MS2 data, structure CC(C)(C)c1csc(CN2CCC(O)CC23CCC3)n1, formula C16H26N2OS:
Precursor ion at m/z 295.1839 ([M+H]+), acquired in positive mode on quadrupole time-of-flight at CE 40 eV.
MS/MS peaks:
| mz | norm. int. |
| ----- | ----- |
| 79.0551 | 25 |
| 91.0550 | 24 |
| 96.0814 | 60 |
| 108.0812 | 44 |
| 136.1124 | 88 |
| 142.0689 | 25 |
| 154.0690 | 95 |
| 154.1231 | 1000 |
